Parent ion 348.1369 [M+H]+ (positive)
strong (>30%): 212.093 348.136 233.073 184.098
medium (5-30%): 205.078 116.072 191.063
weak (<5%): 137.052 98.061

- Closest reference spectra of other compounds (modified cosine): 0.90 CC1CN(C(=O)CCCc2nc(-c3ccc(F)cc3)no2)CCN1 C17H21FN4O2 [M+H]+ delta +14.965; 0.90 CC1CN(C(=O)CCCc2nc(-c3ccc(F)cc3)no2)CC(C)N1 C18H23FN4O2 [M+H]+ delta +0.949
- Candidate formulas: C11H26ClN3O5S (+4.2 ppm), C13H24ClF2NO5 (-4.3 ppm), C17H18FN3O4 (+4.3 ppm), C13H27Cl2NO5 (+8.6 ppm); 73 CHNOPSFCl formulas within 10 ppm
- Which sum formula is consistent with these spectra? C17H18FN3O4
- Fragment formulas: 233.073 C12H10FN2O2+; 205.078 C11H10FN2O+; 191.063 C10H8FN2O+; 137.052 C7H6FN2+; 116.072 C5H10NO2+
- Any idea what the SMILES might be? O=C(O)C1CCN(C(=O)CCCc2nc(-c3ccc(F)cc3)no2)C1
- Which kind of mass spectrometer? Bruker timsTOF Pro 2
- CE: 20 eV
